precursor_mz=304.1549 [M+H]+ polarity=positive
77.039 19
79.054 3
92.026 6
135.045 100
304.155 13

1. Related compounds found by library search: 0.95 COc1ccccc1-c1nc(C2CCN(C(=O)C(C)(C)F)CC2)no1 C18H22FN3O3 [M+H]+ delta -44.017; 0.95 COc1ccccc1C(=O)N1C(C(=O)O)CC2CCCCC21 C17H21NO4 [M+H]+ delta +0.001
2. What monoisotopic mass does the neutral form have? 303.1471
3. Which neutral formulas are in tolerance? C8H23FN5O4P (+1.5 ppm), C17H21NO4 (+1.9 ppm), C15H26FNS2 (-4.8 ppm); 23 CHNOPSFCl formulas within 10 ppm
4. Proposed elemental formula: C17H21NO4
5. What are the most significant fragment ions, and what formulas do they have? 135.045 C8H7O2+; 92.026 C6H4O+; 77.039 C6H5+
6. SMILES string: COc1ccccc1C(=O)N1CCC(C(=O)O)C2CCCC21
7. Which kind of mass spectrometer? Bruker timsTOF Pro 2
8. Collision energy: 20/40/60 eV combined
9. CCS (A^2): 168.5
